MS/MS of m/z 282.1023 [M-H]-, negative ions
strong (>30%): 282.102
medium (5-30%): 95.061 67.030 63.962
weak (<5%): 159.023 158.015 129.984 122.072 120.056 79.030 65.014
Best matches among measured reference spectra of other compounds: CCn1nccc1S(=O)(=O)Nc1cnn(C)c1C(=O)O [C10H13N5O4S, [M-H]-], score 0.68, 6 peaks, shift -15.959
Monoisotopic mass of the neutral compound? 283.1103
Formula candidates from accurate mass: C10H19ClFN3O3 (-1.1 ppm), C10H21NO6S (+2.2 ppm), C11H17N5O2S (-2.5 ppm), C9H11F2N9 (-3.4 ppm), C11H14F5N3 (-4.3 ppm); 12 CHNOPSFCl formulas within 5 ppm
Which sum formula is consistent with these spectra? C11H17N5O2S
Assign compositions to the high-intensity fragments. 95.061 C5H7N2-; 67.030 C3H3N2-; 63.962 O2S-
Q: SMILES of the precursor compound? CCn1cc(S(=O)(=O)Nc2c(C)c(C)nn2C)cn1
MS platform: Orbitrap ID-X
Collision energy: NCE 20/45/60 merged
